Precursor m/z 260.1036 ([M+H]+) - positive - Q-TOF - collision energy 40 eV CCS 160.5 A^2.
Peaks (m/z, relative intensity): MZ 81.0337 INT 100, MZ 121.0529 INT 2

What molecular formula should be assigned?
C13H13N3O3
Which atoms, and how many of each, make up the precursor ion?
C13H14N3O3+
Single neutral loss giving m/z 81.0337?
C8H9N3O2
rdbe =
9
Predicted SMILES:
Cc1cc(-c2nnc(NCc3ccco3)o2)c(C)o1
